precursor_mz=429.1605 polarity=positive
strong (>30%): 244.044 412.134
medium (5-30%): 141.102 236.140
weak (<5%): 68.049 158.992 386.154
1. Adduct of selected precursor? [M+H]+
2. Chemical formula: C18H25FN4O5S
3. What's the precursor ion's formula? C18H26FN4O5S+
4. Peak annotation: 412.134 C18H23FN3O5S+; 244.044 C10H11FNO3S+; 141.102 C7H13N2O+
5. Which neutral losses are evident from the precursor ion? H3N (ammonia) to 412.134
6. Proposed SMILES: NC(=O)N1CCCC(CNC(=O)C2CC(O)CN2S(=O)(=O)c2ccc(F)cc2)C1
7. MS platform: Orbitrap ID-X
8. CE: NCE 30%
